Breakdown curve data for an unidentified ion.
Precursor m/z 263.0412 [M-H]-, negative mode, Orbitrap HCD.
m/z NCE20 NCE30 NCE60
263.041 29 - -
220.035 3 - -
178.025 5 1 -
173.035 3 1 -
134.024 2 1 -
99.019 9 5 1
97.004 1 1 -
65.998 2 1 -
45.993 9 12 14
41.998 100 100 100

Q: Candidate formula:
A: C10H8N4O5
Q: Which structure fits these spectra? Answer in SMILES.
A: O=C1CN(N=CC=Cc2ccc([N+](=O)[O-])o2)C(=O)N1
Q: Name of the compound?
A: Furagin
